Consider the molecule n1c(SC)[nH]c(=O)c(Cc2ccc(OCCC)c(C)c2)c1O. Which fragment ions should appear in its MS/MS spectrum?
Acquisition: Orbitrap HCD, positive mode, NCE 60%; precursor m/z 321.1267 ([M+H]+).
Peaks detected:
61.0103 33
74.0055 17
99.0073 3
103.0320 30
129.0002 3
147.0108 8
171.0221 100 C6H7N2O2S+
